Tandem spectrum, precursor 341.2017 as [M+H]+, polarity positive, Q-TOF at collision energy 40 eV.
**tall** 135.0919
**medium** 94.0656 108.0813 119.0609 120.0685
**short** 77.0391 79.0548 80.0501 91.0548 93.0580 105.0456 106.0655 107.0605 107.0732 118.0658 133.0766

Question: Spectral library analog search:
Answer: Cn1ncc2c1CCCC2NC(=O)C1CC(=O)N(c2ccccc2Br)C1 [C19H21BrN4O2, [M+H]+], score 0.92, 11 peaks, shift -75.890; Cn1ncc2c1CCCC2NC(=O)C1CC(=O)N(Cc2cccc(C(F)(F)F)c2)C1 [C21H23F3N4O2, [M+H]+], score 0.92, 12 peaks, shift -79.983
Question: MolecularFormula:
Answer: C16H28N4O2S
Question: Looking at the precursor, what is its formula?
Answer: C16H29N4O2S+
Question: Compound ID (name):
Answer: N-({1-[(5-cyclopropyl-1-methyl-1H-pyrazol-4-yl)methyl]piperidin-3-yl}methyl)-N-methylmethanesulfonamide
Question: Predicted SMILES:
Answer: CN(CC1CCCN(Cc2cnn(C)c2C2CC2)C1)S(C)(=O)=O
